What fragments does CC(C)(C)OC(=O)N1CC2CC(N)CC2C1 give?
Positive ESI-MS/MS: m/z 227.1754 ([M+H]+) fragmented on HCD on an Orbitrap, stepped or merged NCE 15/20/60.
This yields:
large, >30%: 110.0964 [C7H12N+], 154.0862 [C8H12NO2+], 171.1130 [C8H15N2O2+], 227.1756 [C12H23N2O2+] | medium, 5-30%: 57.0697 [C4H9+], 81.0696 [C6H9+], 93.0697 [C7H9+] | small, <5%: 41.0384 [C3H5+], 44.0493 [C2H6N+], 67.0540 [C5H7+], 74.0234 [C2H4NO2+], 79.0540 [C6H7+], 88.0391 [C3H6NO2+], 91.0540 [C7H7+], 153.1023 [C8H13N2O+], 210.1491 [C12H20NO2+]
